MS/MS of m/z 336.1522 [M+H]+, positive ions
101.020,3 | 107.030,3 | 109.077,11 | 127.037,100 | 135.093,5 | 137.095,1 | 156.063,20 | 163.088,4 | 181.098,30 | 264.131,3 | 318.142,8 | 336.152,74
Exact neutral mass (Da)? 335.1445. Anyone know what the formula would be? C17H19F2N3O2. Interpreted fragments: 318.142 C17H18F2N3O+, 264.131 C14H16F2N3+, 181.098 C9H13N2O2+, 156.063 C8H8F2N+, 127.037 C7H5F2+. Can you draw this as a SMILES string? Cc1c(C2CN(Cc3cc(F)cc(F)c3)CC2C(=O)O)cnn1C. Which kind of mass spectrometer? Bruker timsTOF Pro 2. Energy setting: stepped 20/40/60 eV. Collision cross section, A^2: 179.0.
